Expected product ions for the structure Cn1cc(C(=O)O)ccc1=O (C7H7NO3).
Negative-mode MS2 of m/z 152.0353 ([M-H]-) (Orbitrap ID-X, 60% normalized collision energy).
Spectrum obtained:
51.024 | 100 / 107.037 | 71 = C6H5NO- / 41.003 | 35 / 80.050 | 31 = C5H6N-
